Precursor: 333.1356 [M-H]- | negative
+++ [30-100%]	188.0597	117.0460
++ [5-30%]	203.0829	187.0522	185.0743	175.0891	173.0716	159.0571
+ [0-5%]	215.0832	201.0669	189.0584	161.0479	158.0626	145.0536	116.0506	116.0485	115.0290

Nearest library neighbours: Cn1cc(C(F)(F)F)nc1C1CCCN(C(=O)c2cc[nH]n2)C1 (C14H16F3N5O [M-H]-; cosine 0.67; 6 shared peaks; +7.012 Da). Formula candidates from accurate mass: C11H19F5N4O2 (+0.2 ppm), C19H18N4O2 (-0.3 ppm), C9H16F2N10O2 (+0.9 ppm), C13H24Cl2N6 (-3.2 ppm); 54 CHNOPSFCl formulas within 10 ppm. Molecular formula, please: C19H18N4O2. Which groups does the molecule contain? amide, lactam, aniline nitrogen, nitrile, benzene ring. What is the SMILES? Cc1ccc(C(N)=O)cc1NC1CCN(c2ccc(C#N)cc2)C1=O. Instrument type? Bruker timsTOF Pro 2. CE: 40 eV. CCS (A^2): 185.8.
